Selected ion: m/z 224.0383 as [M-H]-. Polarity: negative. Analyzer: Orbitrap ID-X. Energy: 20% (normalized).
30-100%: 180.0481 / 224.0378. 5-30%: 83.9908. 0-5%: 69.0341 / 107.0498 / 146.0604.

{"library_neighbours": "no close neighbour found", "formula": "C10H11NO3S", "smiles": "O=C(O)CN1C(=O)CCCc2sccc21"}
